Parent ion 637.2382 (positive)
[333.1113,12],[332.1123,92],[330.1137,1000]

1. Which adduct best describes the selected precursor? [2M+Na]+
2. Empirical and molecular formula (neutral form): C16H21NO3S
3. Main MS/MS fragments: 330.1137 C16H21NNaO3S+
4. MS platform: Bruker timsTOF Pro 2
5. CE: stepped 20/40/60 eV
6. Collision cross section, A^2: 253.5
